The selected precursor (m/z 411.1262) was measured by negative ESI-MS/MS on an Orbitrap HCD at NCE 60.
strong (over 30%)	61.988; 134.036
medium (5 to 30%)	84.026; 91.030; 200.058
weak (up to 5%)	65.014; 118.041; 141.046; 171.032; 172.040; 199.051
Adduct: [M+Cl]-
Formula: C16H18F2N8O
Smiles: O=C(Nc1cnn(Cc2nnc3n2CCCC3)c1)c1ccnn1CC(F)F
